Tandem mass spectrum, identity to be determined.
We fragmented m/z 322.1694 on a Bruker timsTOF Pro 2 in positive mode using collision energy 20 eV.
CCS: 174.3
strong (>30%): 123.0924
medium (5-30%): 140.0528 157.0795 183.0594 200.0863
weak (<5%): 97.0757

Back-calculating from [M+H]+, 322.1694 - 1.0073 yields a neutral mass of 321.1621 Da.
Q: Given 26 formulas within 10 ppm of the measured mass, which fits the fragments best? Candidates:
C14H25ClFN3O2 +0.6 ppm, 95%
C15H23N5OS -0.6 ppm, 100%
C12H21F2N5O3 +2.7 ppm, 100%
C12H24FN5O2S -4.2 ppm, 100%
C13H28N3O2PS -5.8 ppm, 100%
Equal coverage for C15H23N5OS and C12H21F2N5O3 in the MS/MS; the formula we report is C15H23N5OS (-0.6 ppm, RDBE 7).
Assign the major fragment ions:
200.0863 C8H14N3OS+, loss of C7H10N2
183.0594 C8H11N2OS+, loss of C7H13N3
157.0795 C7H13N2S+, loss of C8H11N3O
140.0528 C7H10NS+, loss of C8H14N4O
123.0924 C7H11N2+, loss of C8H13N3OS
Substructure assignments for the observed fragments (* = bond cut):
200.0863 *NC(=O)NC(CC)c1nc(C)cs1
183.0594 *C(=O)NC(CC)c1nc(C)cs1
157.0795 *NC(CC)c1nc(C)cs1
140.0528 *C(CC)c1nc(C)cs1
ID: CCC(NC(=O)NC(C)c1cn(C)nc1C)c1nc(C)cs1  FORMULA: C15H23N5OS
